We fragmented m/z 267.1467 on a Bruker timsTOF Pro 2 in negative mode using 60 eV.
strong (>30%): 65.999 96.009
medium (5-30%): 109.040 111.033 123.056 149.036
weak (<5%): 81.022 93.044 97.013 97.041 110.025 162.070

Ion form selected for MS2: [M-H]-. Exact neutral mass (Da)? 268.1535. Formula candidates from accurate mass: C12H20N4O3 (+1.6 ppm), C10H22F2N4S (+2.4 ppm), C11H25ClN2O3 (-5.2 ppm), C12H23ClF2N2 (+8.2 ppm); 10 CHNOPSFCl formulas within 10 ppm. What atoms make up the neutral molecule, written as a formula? C12H20N4O3. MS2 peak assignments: 109.040 C5H5N2O-; 96.009 C4H2NO2-; 65.999 C3NO-. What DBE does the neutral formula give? 5. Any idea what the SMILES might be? CCn1cc(C(=O)N(C)C(CC(C)C)C(=O)O)nn1.
